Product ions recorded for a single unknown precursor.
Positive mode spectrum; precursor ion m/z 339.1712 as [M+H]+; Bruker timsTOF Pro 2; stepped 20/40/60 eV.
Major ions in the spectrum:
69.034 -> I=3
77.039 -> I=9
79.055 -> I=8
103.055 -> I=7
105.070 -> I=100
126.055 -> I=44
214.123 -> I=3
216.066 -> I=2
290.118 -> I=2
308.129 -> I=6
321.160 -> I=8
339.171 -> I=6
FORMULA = C20H22N2O3
GROUPS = amide, benzene ring
SMILES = CNC(=O)C1(C(=O)Nc2cccc(OCc3cccc(C)c3)c2)CC1
